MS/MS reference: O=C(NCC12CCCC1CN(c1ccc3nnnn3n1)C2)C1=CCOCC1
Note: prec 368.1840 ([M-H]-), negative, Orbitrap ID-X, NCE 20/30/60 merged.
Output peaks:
Small, below 5%: 83.050, 92.025, 93.034, 98.061, 126.056, 173.108, 282.161, 338.174
Medium, 5-30%: 41.998, 66.034, 91.030, 131.037, 161.048, 188.059
Large, above 30% of base peak: 368.184
